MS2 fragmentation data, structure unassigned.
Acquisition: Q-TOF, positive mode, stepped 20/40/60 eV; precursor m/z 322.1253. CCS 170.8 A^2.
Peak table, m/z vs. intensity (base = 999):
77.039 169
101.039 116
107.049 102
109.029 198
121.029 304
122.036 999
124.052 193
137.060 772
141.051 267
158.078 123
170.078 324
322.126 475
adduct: [M+H]+
neutral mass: 321.1176
precursor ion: C17H18F2NO3+
formula: C17H17F2NO3
smiles: COc1ccccc1OCC(=O)NCCc1cc(F)cc(F)c1
